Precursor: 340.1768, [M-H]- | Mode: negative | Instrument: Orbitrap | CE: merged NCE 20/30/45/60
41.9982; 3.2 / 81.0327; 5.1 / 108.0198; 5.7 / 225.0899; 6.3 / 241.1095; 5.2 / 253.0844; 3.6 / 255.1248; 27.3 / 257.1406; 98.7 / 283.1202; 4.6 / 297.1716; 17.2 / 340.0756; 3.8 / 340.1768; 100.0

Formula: C18H23N5O2
Diagnostic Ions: 41.9982 = cyanate
Smiles: CNCc1c(C)cc(C(=O)Nc2cn[nH]c2C(=O)NC2CC2)cc1C
